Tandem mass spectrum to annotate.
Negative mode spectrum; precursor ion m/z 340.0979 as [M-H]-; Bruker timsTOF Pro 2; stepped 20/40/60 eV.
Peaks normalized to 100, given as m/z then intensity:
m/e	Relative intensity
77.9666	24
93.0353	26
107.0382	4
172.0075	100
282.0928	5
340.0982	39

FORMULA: C14H19N3O5S
SMILES: NS(=O)(=O)c1ccc(OCC(=O)NC2CCCCNC2=O)cc1
